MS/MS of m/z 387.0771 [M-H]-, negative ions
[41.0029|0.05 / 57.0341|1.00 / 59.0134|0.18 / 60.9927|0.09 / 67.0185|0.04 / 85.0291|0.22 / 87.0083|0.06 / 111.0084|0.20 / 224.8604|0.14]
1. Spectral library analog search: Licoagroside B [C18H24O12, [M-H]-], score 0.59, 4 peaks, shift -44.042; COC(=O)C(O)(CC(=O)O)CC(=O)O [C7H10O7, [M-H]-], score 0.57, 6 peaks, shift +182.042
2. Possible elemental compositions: C18H22Cl2O5 (-0.1 ppm), C11H21ClF4N2O4S (-0.8 ppm), C14H14F2N4O7 (+3.4 ppm); 97 CHNOPSFCl formulas within 5 ppm
3. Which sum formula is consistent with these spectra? C18H22Cl2O5
4. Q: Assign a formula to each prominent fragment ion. 111.0084 C5H3O3-; 87.0083 C3H3O3-; 85.0291 C4H5O2-; 59.0134 C2H3O2-; 57.0341 C3H5O-
5. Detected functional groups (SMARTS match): carboxylic acid, lactone, alcohol, benzene ring, aryl chloride
6. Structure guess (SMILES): C(CCCc1ccc(Cl)cc1Cl)CCC1CC(O)(CC(=O)O)C(=O)O1
7. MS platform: Orbitrap ID-X
8. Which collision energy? NCE 60
